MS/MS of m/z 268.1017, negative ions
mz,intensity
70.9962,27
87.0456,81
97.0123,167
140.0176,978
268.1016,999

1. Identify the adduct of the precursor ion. [M-H]-
2. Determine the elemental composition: C13H19NO3S
3. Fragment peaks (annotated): 140.0176 C6H6NOS-; 97.0123 C5H5S-; 87.0456 C4H7O2-
4. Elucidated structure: Cc1ccsc1C(=O)NC(C)(C)C(C)(C)C(=O)O
5. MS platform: Bruker timsTOF Pro 2
6. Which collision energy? stepped 20/40/60 eV
7. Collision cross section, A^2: 162.8
